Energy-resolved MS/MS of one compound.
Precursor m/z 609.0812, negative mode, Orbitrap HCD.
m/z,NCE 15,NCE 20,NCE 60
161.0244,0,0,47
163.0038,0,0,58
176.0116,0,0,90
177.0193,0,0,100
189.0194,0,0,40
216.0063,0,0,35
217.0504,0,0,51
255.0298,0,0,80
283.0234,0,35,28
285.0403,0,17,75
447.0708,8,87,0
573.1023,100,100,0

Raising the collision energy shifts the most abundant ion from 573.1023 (C30H21O12-) to 177.0193 (C9H5O4-).
Adduct: [M+Cl]-
Fragments: 573.1023 C30H21O12-; 285.0403 C15H9O6-; 255.0298 C14H7O5-; 217.0504 C12H9O4-; 216.0063 C11H4O5-; 189.0194 C10H5O4-; 177.0193 C9H5O4-; 176.0116 C9H4O4-
Formula: C30H22O12
Smiles: O=C1Oc2cc(O)c3c(c2C12c1c(O)cc(O)cc1OC2c1ccc(O)c(O)c1)OC(c1ccc(O)c(O)c1)C(O)C3
Main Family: Pinaceae
